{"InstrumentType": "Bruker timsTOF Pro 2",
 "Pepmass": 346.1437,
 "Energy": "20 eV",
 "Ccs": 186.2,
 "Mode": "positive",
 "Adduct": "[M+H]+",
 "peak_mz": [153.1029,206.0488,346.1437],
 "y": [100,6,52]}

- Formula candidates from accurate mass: C13H21FN5O3P (-0.5 ppm), C15H19N7OS (-2.2 ppm), C17H20ClN5O (+2.3 ppm), C15H24FN3OS2 (+5.6 ppm), C20H16FN5 (-7.4 ppm); 63 CHNOPSFCl formulas within 10 ppm
- Which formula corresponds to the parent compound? C17H20ClN5O
- Fragment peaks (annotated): 206.0488 C10H9ClN3+, 153.1029 C8H13N2O+
- Deduced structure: Cn1c(CN2CCCC3C(=O)NCC32)nnc1-c1ccc(Cl)cc1
